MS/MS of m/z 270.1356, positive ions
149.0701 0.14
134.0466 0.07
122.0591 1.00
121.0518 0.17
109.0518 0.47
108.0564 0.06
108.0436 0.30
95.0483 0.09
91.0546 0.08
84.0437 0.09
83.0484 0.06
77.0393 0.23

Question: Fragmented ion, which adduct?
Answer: [M+H]+
Question: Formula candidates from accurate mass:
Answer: C14H15N5O (+2.5 ppm), C14H23NS2 (+4.2 ppm), C9H15F4N5 (+7.3 ppm); 15 CHNOPSFCl formulas within 10 ppm
Question: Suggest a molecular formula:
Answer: C14H15N5O
Question: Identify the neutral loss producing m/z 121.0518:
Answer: C9H11NO
Question: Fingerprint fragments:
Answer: 77.0393 = phenyl
Question: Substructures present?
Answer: benzene ring, pyrimidine
Question: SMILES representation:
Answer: c12ncnn1c(NCCOc1ccccc1)cc(C)n2
Question: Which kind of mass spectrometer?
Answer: Bruker timsTOF Pro 2
Question: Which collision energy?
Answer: 60 eV
Question: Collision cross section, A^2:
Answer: 162.4
